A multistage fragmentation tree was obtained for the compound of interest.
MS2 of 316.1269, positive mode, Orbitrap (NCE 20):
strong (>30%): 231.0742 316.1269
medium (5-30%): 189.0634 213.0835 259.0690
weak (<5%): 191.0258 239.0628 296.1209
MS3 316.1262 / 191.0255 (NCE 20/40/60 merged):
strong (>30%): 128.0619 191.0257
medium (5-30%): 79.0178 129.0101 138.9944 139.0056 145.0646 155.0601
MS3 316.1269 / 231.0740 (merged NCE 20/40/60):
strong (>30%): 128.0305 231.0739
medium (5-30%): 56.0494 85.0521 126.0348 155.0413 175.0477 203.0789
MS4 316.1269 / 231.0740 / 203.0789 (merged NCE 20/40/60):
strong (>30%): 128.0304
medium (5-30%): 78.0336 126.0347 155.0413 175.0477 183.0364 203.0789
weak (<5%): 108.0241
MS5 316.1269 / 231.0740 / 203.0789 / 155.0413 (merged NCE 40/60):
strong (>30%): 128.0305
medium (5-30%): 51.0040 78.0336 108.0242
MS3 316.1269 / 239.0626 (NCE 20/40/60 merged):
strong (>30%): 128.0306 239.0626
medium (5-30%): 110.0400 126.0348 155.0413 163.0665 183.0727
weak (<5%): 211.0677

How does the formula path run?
C14H17F3N3O2+, minus C4H7NO gives C10H10F3N2O+, minus CO gives C9H10F3N2+, minus C2H5F gives C7H5F2N2+
C14H17F3N3O2+, minus C3H8FN gives C11H9F2N2O2+
Determine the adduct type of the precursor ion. [M+H]+
MolecularFormula: C14H16F3N3O2
Canonical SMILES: O=C(NC1CC1)C1CN(c2ncccc2C(F)(F)F)CCO1
